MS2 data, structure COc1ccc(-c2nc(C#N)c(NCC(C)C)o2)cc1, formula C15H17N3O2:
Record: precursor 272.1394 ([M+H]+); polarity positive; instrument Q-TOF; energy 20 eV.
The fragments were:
strong (>30%): 135.0444 272.1398
medium (5-30%): 189.0662 216.0770 244.1443
CCS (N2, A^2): 170.2
